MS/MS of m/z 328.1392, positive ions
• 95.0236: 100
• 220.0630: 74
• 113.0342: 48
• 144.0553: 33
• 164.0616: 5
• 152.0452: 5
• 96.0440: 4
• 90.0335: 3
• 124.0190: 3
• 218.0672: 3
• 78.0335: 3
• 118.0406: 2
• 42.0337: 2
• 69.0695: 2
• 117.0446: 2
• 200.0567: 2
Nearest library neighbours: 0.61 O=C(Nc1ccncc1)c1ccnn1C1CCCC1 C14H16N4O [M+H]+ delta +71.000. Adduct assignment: [M+H]+. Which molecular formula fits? C14H16F3N5O. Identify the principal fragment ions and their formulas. 220.0630 C9H7FN5O+. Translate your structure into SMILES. Cn1cc(NC(=O)c2ccnn2C2CCCC2)c(C(F)(F)F)n1. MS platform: Orbitrap ID-X. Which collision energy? NCE 60%.
